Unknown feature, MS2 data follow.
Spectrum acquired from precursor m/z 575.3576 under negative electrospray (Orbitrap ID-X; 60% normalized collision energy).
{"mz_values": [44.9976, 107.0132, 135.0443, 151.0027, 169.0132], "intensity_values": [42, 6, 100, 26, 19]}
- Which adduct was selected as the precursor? [M+HCOO]-
- Molecular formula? C32H50O6
- Proposed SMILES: C12(C)CCC(=O)C(C)(C)C1CCC1(C)C2C(O)CC2=C3C(C)CC(C(OC(C)=O)C(C)(C)O)OC3CC21C
- Give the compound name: Alisol F 24-acetate
